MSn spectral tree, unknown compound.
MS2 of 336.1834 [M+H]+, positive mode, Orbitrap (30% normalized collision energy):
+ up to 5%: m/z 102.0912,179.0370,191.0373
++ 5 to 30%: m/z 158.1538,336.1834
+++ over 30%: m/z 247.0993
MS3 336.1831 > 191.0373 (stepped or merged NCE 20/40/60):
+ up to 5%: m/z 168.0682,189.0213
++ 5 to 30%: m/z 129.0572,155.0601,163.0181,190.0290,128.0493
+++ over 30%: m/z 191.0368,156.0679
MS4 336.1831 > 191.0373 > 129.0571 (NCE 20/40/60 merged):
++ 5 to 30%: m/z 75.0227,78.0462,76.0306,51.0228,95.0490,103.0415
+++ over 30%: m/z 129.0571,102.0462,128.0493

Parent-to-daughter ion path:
C18H27ClN3O+ -(C8H19NO)-> C10H8ClN2+ -(CHClN)-> C9H7N+
Q: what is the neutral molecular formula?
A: C18H26ClN3O
Q: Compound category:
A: Organoheterocyclic compounds > Quinolines and derivatives > Aminoquinolines and derivatives
Q: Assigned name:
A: Hydroxychloroquine
Q: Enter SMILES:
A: CCN(CCO)CCCC(C)Nc1ccnc2cc(Cl)ccc12
